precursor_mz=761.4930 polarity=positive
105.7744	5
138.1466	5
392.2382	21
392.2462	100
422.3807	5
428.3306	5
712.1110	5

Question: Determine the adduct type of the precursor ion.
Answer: [2M+Na]+
Question: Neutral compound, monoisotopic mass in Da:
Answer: 369.2529
Question: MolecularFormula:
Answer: C21H31N5O
Question: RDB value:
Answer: 9
Question: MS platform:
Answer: Bruker timsTOF Pro 2
Question: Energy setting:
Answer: 20 eV
Question: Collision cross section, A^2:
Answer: 267.3
